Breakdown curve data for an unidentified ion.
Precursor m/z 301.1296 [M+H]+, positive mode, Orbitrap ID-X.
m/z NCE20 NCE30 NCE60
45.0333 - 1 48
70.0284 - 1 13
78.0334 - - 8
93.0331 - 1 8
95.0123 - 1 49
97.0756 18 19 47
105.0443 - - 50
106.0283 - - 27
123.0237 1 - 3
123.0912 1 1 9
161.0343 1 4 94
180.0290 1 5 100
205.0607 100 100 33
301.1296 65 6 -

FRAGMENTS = 205.0607 C10H9N2O3+, 161.0343 C8H5N2O2+, 106.0283 C6H4NO+, 105.0443 C6H5N2+, 97.0756 C5H9N2+, 70.0284 C3H4NO+
FORMULA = C15H16N4O3
SMILES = Cc1cc(C)n(CCNC(=O)c2cc(-c3ccco3)on2)n1
